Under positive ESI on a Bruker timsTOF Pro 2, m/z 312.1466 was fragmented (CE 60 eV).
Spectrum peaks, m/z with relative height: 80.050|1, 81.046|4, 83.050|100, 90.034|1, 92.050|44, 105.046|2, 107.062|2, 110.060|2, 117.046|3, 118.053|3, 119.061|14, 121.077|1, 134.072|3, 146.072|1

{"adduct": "[M+H]+", "formula": "C16H17N5O2", "name": "3-methyl-2-{5-[(2S,3S)-3-[(1H-pyrazol-1-yl)methyl]oxolan-2-yl]-1,2,4-oxadiazol-3-yl}pyridine", "smiles": "Cc1cccnc1-c1noc(C2OCCC2Cn2cccn2)n1"}
